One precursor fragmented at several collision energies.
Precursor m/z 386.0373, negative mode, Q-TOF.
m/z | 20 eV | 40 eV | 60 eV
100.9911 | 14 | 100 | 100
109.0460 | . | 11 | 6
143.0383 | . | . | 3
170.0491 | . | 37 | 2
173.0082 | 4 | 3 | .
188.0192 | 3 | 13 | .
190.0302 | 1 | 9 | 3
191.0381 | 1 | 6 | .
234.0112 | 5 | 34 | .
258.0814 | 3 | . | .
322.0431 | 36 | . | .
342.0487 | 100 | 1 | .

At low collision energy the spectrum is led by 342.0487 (C14H14ClFN3O2S-); at high energy, 100.9911 (C3H2ClN2-) takes over.
Q: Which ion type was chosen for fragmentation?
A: [M-H]-
Q: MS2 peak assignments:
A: 342.0487 C14H14ClFN3O2S-, 234.0112 C7H9ClN3O2S-, 188.0192 C7H7FNO2S-, 170.0491 C7H9ClN3-, 109.0460 C7H6F-, 100.9911 C3H2ClN2-
Q: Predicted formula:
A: C15H15ClFN3O4S
Q: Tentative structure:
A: Cc1cc(C(=O)O)c(F)c(S(=O)(=O)N2CCC(n3cc(Cl)cn3)C2)c1
Q: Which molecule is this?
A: 3-{[3-(4-chloro-1H-pyrazol-1-yl)pyrrolidin-1-yl]sulfonyl}-2-fluoro-5-methylbenzoic acid
